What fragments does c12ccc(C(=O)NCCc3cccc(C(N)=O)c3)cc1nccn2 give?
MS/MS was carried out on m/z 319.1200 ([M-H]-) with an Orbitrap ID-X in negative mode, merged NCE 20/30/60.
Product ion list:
mass/charge,Relative intensity
41.9981,23.0
134.0606,16.8
136.0400,3.6
147.0558,5.5
172.0511,9.0
185.0588,7.3
189.0663,25.9
319.1196,100.0
